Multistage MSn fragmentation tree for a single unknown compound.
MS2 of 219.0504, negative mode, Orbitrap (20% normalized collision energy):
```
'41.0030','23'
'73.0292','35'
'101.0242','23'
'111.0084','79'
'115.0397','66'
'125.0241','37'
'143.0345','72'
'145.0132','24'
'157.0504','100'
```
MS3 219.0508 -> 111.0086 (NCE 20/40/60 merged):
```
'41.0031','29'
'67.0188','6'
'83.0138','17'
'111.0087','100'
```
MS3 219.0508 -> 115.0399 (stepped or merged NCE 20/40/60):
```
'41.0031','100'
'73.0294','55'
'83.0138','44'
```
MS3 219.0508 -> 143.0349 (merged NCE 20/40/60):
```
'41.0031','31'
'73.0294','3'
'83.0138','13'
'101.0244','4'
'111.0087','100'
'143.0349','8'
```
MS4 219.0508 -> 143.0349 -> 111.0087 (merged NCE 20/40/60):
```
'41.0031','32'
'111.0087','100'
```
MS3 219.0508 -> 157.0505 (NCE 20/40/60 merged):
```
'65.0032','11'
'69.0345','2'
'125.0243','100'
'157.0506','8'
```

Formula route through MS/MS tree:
C8H11O7- -(C3H8O4)-> C5H3O3-
C8H11O7- -(C3H4O4)-> C5H7O3-
C8H11O7- -(C2H4O3)-> C6H7O4- -(CH4O)-> C5H3O3-
C8H11O7- -(CH2O3)-> C7H9O4-
Q: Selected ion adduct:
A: [M-H]-
Q: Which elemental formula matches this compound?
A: C8H12O7
Q: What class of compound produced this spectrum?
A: Tricarboxylic acids and derivatives
Q: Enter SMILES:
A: COC(=O)CC(O)(CC(=O)O)C(=O)OC
Q: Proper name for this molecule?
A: dimethyl
